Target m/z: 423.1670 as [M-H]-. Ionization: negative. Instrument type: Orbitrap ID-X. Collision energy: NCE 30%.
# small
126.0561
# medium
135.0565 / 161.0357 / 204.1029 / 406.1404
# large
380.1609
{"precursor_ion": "C22H23N4O5-", "formula": "C22H24N4O5", "rdbe": "13", "smiles": "COc1ccc(C2C(C(=O)Nc3cccc(C(=O)NC(N)=O)c3)CCC(=O)N2C)cc1"}
